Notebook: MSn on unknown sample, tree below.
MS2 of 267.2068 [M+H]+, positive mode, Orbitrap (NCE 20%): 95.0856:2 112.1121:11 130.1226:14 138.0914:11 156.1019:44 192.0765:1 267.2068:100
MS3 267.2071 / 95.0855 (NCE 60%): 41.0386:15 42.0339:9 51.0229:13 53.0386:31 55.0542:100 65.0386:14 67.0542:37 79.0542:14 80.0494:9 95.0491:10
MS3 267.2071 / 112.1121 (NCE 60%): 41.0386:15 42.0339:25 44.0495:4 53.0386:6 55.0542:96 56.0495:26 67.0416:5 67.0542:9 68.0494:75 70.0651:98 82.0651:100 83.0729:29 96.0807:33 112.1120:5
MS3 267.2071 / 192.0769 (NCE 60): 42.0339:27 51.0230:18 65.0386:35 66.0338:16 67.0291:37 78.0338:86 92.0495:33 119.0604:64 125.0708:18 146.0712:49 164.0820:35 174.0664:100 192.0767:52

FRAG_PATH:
C15H27N2O2+, minus C8H16N2O2 gives C7H11+
C15H27N2O2+, minus C8H13NO2 gives C7H14N+
Question: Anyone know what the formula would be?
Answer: C15H26N2O2
Question: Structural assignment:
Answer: CC1(C)CN(C(=O)NCC2=CCCCC2)CCC1O
